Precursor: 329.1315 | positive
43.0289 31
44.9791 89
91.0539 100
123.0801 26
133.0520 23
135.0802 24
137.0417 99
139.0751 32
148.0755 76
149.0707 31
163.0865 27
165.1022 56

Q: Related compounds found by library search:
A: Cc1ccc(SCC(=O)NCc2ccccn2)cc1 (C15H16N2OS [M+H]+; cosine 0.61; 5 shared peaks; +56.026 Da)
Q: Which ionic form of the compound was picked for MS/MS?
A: [M+H]+
Q: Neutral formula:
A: C18H20N2O2S
Q: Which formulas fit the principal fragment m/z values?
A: 165.1022 C9H13N2O+; 148.0755 C9H10NO+; 137.0417 C8H9S+; 91.0539 C7H7+; 44.9791 CHS+
Q: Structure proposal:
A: COc1cc(C=NNC(=O)CSc2ccccc2C)ccc1C
Q: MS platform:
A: Orbitrap ID-X
Q: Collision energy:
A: NCE 60
